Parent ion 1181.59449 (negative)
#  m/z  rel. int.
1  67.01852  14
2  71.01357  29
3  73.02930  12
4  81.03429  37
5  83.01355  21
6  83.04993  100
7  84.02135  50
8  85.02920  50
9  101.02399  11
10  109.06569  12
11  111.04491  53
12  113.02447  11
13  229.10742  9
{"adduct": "[M+HCOO]-", "formula": "C55H92O24", "fragments": "85.02920 C4H5O2-, 84.02135 C4H4O2-, 83.04993 C5H7O-, 83.01355 C4H3O2-, 71.01357 C3H3O2-", "np_class": "Terpenoids / Steroids", "smiles": "COC1CC(OC2CCC3(C)C(=CCC4(O)C3C(O)C(O)C3(C)C(C(C)O)CCC43O)C2)OC(C)C1OC1CC(OC)C(OC2CC(OC)C(OC3OC(C)C(OC4OC(CO)C(O)C(O)C4O)C(OC)C3O)C(C)O2)C(C)O1", "reported_from": "Hoya carnosa", "instrument": "Orbitrap ID-X", "collision_energy": "NCE 60"}
